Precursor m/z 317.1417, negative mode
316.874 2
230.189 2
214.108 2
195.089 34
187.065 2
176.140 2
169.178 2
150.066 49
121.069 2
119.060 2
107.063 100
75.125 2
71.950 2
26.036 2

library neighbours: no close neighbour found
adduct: [M-H]-
formula: C16H19FN4O2
smiles: CC1Cc2c(C(=O)NCCc3ncccc3F)n[nH]c2C(C)O1
name: rac-(5R,7S)-N-[2-(3-fluoropyridin-2-yl)ethyl]-5,7-dimethyl-1H,4H,5H,7H-pyrano[3,4-c]pyrazole-3-carboxamide
instrument: Bruker timsTOF Pro 2
collision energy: 40 eV
ccs: 189.2
